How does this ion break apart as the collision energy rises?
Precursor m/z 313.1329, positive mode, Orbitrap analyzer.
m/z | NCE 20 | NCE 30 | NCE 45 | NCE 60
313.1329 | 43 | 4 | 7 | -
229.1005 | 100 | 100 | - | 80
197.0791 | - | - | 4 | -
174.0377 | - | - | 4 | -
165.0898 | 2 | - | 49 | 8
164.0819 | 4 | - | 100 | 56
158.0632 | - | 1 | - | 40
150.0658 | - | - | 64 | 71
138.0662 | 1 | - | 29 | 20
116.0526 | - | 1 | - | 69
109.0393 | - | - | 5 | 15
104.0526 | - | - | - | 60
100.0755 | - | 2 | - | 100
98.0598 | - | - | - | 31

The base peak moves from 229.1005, C10H17N2O2S+, at the lowest energy to 100.0755, C5H10NO+, at the highest.
Adduct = [M+H]+
Fragments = 229.1005 C10H17N2O2S+, 165.0898 C8H11N3O+, 164.0819 C8H10N3O+, 158.0632 C7H12NOS+, 150.0658 C7H8N3O+, 138.0662 C6H8N3O+, 116.0526 C5H10NS+, 109.0393 C5H5N2O+
Formula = C13H20N4O3S
Smiles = Cc1nnc(CN2CCOC(C(=O)N3CCSCC3)C2)o1
